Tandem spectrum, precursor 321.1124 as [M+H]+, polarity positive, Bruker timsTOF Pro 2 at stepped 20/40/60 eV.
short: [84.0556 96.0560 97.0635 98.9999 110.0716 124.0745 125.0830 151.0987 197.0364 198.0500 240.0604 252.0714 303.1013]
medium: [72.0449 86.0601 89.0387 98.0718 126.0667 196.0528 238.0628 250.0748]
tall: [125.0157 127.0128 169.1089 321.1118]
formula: C15H17ClN4O2
smiles: Cc1n[nH]c(C2CN(C(=O)Cc3ccccc3Cl)CCO2)n1
